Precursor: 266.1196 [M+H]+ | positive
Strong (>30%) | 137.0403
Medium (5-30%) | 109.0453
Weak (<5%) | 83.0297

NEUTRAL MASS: 265.1114
FORMULA: C14H16FNO3
SMILES: c1(C)ccc(C(=O)N2CCC(C)(C(=O)O)C2)c(F)c1
INSTRUMENT: Bruker timsTOF Pro 2
COLLISION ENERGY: 40 eV
